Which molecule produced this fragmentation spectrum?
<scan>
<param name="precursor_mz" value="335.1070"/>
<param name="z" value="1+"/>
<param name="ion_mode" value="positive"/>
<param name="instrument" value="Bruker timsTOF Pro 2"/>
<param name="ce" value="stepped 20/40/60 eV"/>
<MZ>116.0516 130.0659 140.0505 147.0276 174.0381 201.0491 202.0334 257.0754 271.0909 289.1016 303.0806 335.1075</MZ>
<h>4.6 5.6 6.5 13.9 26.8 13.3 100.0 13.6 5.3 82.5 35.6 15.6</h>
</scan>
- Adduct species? [M+H]+
- Neutral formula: C16H18N2O4S
- Functional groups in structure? carboxylic acid, amide, methoxy, benzene ring, thiazole
- SMILES: COCC(C)(NC(=O)c1csc(-c2ccccc2C)n1)C(=O)O
- Which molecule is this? 3-methoxy-2-methyl-2-{[2-(2-methylphenyl)-1,3-thiazol-4-yl]formamido}propanoic acid
